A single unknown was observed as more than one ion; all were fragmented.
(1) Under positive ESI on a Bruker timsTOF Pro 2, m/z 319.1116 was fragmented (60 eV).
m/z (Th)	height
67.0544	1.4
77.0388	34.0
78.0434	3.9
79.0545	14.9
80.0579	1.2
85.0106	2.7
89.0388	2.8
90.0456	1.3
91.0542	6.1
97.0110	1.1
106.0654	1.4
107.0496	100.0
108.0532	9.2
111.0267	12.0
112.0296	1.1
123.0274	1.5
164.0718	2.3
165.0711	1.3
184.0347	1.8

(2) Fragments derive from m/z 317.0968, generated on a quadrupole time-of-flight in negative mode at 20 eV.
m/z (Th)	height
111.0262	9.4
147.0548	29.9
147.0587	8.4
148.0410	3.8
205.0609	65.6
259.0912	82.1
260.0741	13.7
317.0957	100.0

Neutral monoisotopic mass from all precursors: 318.1043 from 319.1116 as [M+H]+; 318.1041 from 317.0968 as [M-H]-.
1. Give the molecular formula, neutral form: C16H18N2O3S
2. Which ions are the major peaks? from the [M-H]- precursor, 260.0741 C14H14NO2S-, 259.0912 C14H15N2OS-, 205.0609 C10H9N2O3-, 148.0410 C8H6NO2-, 111.0262 C6H7S-
3. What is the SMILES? CC(C(=O)NCc1cccc(OCC(N)=O)c1)c1cccs1
4. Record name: N-{[3-(carbamoylmethoxy)phenyl]methyl}-2-(thiophen-2-yl)propanamide
